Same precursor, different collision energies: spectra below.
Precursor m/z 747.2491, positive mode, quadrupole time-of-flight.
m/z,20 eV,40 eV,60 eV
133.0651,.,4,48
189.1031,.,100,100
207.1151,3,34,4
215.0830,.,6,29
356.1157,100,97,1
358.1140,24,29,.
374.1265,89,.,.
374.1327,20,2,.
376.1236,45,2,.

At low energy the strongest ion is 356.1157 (C19H19ClN3O2+), but at high energy 189.1031 (C11H13N2O+) outgrows it.
Precursor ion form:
[2M+H]+
Fragment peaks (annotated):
374.1265 C19H21ClN3O3+, 356.1157 C19H19ClN3O2+, 189.1031 C11H13N2O+, 133.0651 C9H9O+
Determine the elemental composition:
C19H20ClN3O3
What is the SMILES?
O=C(CNC(=O)NCc1ccc(Cl)cc1)NC1c2ccccc2CC1O
